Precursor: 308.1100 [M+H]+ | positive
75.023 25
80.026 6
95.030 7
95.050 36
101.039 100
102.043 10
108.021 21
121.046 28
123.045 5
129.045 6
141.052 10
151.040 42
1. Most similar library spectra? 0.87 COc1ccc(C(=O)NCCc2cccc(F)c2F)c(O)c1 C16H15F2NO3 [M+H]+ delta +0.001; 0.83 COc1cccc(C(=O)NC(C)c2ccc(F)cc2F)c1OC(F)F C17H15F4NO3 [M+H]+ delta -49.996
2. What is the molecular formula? C16H15F2NO3
3. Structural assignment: COc1ccc(C(=O)NCCc2c(F)cccc2F)c(O)c1
4. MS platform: Bruker timsTOF Pro 2
5. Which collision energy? 60 eV
6. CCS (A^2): 166.1
